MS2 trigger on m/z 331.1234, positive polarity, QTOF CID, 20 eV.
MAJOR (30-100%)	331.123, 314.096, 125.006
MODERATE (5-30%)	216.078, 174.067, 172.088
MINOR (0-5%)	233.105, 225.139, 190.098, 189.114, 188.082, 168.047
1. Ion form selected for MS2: [M+H]+
2. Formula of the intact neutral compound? C16H18N4O2S
3. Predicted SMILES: Cc1ccsc1C(=O)N1CCN(c2ncccc2C(N)=O)CC1
4. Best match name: 2-[4-(3-methylthiophene-2-carbonyl)piperazin-1-yl]pyridine-3-carboxamide
